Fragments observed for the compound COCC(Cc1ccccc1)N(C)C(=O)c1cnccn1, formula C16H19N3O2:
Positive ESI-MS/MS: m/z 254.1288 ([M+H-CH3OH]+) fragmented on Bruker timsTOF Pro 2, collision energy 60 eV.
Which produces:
<peaks>
65.0386   6
79.0294   48
80.0368   6
91.0547   98
115.0549   100
117.0703   16
120.0564   7
162.0673   5
</peaks>
Collision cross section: 153.4
